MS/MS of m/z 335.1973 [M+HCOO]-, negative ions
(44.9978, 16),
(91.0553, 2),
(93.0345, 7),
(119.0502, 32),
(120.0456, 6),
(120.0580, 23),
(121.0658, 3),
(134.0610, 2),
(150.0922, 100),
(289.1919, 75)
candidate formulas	C17H26N2O2 (-1.1 ppm), C12H27ClN6 (+1.8 ppm), C10H26N8S (-3.5 ppm), C10H23FN8O (+4.2 ppm)
formula	C17H26N2O2
fragments	289.1919 C17H25N2O2-; 150.0922 C9H12NO-; 120.0580 C8H8O-; 119.0502 C8H7O-; 93.0345 C6H5O-
smiles	CC(c1cccc(O)c1)N(C)C(=O)NC1CCCCCC1
instrument	Orbitrap ID-X, MSn scans merged into one pseudo-MS2
collision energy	stepped or merged NCE 15/20/40/60
